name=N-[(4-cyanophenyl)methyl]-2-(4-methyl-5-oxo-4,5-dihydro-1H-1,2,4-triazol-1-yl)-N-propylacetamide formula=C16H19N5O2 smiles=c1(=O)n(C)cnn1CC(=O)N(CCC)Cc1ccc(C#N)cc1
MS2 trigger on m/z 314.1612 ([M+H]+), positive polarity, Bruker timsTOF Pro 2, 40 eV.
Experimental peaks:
**Dominant (>30%)** 116.0501 [C8H6N+]
**Intermediate (5-30%)** 89.0395 [C7H5+]	112.0513 [C4H6N3O+]
